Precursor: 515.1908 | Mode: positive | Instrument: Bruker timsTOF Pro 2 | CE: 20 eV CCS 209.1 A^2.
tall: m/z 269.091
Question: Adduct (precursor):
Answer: [2M+Na]+
Question: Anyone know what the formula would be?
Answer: C13H14N2O3
Question: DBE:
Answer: 8
